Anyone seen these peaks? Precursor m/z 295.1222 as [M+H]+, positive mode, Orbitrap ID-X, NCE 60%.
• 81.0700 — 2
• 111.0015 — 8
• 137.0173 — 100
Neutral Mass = 294.1150
Candidate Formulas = C13H18N4O2S (-0.4 ppm), C13H24ClO3P (-0.8 ppm), C10H16F2N4O4 (+3.3 ppm), C12H22O6S (+4.1 ppm); 15 CHNOPSFCl formulas within 5 ppm
Formula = C13H18N4O2S
Fragments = 137.0173 C6H5N2S+
Groups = alcohol; urea; imidazole; thiazole
Smiles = O=C(NCc1cn2ccsc2n1)NC1CCC(O)CC1
Name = 1-(4-hydroxycyclohexyl)-3-({imidazo[2,1-b][1,3]thiazol-6-yl}methyl)urea
